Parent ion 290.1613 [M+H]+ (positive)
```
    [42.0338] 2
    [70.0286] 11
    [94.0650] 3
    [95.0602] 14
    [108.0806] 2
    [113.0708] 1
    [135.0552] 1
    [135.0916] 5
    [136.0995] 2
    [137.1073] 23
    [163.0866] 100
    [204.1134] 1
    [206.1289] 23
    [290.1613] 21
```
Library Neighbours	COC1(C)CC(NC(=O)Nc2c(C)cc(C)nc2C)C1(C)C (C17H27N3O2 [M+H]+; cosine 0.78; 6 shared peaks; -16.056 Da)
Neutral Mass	289.1539
Formula	C14H19N5O2
Smiles	N(C(=O)c1c2c(nn1C)CCCC2)C(C)c1nc(C)no1
Instrument	Orbitrap ID-X
Collision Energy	stepped or merged NCE 20/30/60
